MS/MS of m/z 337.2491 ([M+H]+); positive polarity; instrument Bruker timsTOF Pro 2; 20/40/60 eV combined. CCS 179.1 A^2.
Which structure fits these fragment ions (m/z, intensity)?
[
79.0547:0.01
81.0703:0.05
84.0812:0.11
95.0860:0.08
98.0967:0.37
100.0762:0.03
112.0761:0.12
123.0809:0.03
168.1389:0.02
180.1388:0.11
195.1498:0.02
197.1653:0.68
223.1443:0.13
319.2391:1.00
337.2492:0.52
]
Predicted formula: C19H32N2O3. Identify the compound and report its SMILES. C(=O)(CC1CCCCC1O)N1CCC(CN2CCCCC2=O)CC1. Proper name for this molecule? 1-[(1-{2-[(1R,2S)-2-hydroxycyclohexyl]acetyl}piperidin-4-yl)methyl]piperidin-2-one.
